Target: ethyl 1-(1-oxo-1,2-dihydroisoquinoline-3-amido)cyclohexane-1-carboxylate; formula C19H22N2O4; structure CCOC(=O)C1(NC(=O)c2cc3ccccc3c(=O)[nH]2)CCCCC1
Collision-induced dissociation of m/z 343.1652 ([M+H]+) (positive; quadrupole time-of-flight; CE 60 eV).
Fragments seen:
major at m/z 89.039 [C7H5+] 144.045 [C9H6NO+].
moderate at m/z 117.034.
minor at m/z 81.070 [C6H9+] 172.040 [C10H6NO2+].
